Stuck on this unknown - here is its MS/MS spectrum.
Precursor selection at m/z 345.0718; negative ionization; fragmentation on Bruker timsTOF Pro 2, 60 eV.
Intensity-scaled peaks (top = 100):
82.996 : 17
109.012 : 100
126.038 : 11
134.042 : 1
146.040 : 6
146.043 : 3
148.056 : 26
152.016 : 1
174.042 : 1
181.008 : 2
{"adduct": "[M-H]-", "formula": "C17H15FN2O3S", "name": "3-[2-(6-fluoro-1H-indol-3-yl)acetamido]-3-(thiophen-2-yl)propanoic acid", "smiles": "O=C(O)CC(NC(=O)Cc1c[nH]c2cc(F)ccc12)c1cccs1"}
